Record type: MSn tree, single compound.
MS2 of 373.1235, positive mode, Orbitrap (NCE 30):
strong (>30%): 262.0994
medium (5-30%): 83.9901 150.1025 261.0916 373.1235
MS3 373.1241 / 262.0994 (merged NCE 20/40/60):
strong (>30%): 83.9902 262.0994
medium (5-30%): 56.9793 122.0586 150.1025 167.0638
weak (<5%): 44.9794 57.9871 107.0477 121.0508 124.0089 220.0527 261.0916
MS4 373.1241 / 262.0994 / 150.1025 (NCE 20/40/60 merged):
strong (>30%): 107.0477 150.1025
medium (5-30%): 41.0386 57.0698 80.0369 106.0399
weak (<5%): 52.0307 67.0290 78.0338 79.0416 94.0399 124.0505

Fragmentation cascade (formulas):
C17H18FN6OS+, minus C6H4FO gives C11H14N6S+
1. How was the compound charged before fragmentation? [M+H]+
2. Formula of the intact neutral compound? C17H17FN6OS
3. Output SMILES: CC(C)Cc1cc(-c2nn3c(COc4ccc(F)cc4)nnc3s2)n[nH]1
